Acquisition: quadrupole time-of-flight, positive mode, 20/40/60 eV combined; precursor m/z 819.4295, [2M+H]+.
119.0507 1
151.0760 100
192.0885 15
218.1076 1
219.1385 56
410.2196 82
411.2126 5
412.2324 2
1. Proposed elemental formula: C22H27N5O3
2. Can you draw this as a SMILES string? c12nc(C)cc(C)n1nc(C(=O)NC(C)c1ccc(OC3CCCC3)c(OC)c1)n2
